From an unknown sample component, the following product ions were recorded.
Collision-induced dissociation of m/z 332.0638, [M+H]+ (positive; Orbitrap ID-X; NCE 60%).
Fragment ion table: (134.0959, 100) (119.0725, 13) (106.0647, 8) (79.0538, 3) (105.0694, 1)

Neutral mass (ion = [M+H]+): 332.0638 - 1.0073 = 331.0565 Da.
Allowing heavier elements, C17H18BrNO fits at -2.0 ppm (RDBE 9).
Main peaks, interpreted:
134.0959 C9H12N+, loss of C8H7BrO
119.0725 C8H9N+, loss of C9H10BrO
106.0647 C7H8N+, loss of C10H11BrO
Putative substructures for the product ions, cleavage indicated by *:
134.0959 *CNc1ccc(CC)cc1
119.0725 *Nc1ccc(CC)cc1
Pretty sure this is CCc1ccc(NCCC(=O)c2ccc(Br)cc2)cc1 - formula checks out as C17H18BrNO.
Isomeric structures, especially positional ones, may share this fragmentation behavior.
